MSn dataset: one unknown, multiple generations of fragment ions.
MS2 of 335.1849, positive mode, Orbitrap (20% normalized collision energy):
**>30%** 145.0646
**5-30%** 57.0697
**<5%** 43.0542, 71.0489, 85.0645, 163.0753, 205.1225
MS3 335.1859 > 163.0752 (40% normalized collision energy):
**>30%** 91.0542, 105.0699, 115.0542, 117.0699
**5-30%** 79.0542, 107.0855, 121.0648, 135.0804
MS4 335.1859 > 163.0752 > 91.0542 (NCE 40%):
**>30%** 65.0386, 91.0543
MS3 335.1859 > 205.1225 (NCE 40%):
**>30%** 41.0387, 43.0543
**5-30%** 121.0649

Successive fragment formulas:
C19H27O5+ -(C9H16O3)-> C10H11O2+ -(C3H4O2)-> C7H7+
C19H27O5+ -(C6H10O3)-> C13H17O2+
{"adduct": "[M+H]+", "formula": "C19H26O5", "smiles": "CCC(C)C(=O)Oc1cc(C)ccc1C1(COC(=O)C(C)C)CO1"}
